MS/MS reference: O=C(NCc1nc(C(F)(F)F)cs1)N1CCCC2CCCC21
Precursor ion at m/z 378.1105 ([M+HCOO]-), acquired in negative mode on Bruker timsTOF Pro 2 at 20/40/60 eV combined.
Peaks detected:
332.1051	999	C14H17F3N3OS-
151.9792	379	C4HF3NS-
131.9720	84	C4F2NS-
81.9752	120	C3NS-
Collision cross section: 185.2
